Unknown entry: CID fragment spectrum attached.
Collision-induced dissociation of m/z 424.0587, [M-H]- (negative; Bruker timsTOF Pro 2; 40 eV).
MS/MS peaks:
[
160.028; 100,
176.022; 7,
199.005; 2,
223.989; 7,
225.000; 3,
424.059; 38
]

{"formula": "C18H14F3N3O4S", "smiles": "O=c1[nH]c(=O)c2cc(S(=O)(=O)N3CCc4c(cccc4C(F)(F)F)C3)ccc2[nH]1"}
